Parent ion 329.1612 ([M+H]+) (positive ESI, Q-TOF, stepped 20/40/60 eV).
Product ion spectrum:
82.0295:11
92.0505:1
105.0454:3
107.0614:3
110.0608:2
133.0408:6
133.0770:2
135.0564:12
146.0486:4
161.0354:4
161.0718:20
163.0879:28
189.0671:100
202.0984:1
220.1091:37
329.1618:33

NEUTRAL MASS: 328.1535
PRECURSOR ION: C17H21N4O3+
FRAGMENTS: 220.1091 C11H14N3O2+; 189.0671 C10H9N2O2+; 163.0879 C9H11N2O+; 161.0718 C9H9N2O+; 135.0564 C7H7N2O+
FORMULA: C17H20N4O3
RDBE: 10
GROUPS: amide, benzene ring, imidazole
SMILES: CCc1nocc1CN(C)C(=O)c1ccc2[nH]c(=O)n(CC)c2c1
